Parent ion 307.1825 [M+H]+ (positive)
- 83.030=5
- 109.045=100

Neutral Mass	306.1744
Candidate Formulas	C17H23FN2O2 (+2.8 ppm), C9H22N8O4 (-3.8 ppm), C17H26N2OS (-4.4 ppm); 19 CHNOPSFCl formulas within 10 ppm
Formula	C17H23FN2O2
Fragments	109.045 C7H6F+
Groups	urea; benzene ring; aryl fluoride
Smiles	C1(NC(=O)NCC2CCOC2)(c2ccc(F)cc2)CCCC1
Instrument	Bruker timsTOF Pro 2
Collision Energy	60 eV
Ccs	169.8
